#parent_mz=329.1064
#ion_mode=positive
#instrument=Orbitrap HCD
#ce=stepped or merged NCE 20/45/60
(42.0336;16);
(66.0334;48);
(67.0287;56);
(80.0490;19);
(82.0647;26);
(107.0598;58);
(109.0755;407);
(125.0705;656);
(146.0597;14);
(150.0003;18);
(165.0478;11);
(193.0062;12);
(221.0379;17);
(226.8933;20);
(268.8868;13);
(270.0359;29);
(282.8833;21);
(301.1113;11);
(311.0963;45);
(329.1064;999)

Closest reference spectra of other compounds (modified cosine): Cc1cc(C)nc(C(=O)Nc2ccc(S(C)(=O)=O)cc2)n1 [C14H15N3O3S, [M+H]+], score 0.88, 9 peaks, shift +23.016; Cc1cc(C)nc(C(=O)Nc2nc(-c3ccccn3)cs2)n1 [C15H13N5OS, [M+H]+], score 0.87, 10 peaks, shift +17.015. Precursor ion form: [M+H]+. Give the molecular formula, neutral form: C16H16N4O2S. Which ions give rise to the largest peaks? 311.0963 C16H15N4OS+; 109.0755 C6H9N2+; 107.0598 C6H7N2+. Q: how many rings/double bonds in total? 11. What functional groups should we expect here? amide, benzene ring, thiazole, pyrimidine. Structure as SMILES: Cc1cc(C)nc(C(=O)Nc2nc3ccc(OCC)cc3s2)n1.
